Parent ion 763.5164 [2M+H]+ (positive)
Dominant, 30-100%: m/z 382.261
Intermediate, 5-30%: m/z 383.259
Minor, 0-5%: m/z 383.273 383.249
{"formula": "C22H31N5O", "instrument": "Bruker timsTOF Pro 2", "collision_energy": "20 eV", "ccs": "273.3"}
